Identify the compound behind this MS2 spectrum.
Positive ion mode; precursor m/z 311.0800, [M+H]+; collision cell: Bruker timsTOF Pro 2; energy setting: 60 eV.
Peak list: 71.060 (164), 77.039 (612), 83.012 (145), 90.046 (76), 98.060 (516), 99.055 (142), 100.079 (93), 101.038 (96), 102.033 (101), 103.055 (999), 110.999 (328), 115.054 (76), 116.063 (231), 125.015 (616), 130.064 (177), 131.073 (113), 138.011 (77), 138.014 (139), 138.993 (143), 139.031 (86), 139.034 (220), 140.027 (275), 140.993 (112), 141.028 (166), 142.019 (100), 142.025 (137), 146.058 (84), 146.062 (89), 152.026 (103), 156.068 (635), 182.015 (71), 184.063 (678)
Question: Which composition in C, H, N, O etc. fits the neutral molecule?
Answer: C14H15ClN2O4
Question: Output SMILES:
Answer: C1CNC(=O)C(c2ccccc2Cl)N1C(=O)C(C)C(=O)O
